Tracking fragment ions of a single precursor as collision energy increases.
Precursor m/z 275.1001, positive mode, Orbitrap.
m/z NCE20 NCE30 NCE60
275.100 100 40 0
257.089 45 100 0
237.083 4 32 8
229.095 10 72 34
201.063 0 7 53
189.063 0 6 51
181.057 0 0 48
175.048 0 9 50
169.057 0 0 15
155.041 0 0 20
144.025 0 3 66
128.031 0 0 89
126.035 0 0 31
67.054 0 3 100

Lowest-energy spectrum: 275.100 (C12H14F3N2O2+) on top. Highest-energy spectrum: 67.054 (C5H7+) on top.
Which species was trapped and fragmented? [M+H]+. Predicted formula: C12H13F3N2O2. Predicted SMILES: c1cnc(N2CCCC(C(=O)O)C2)c(C(F)(F)F)c1.
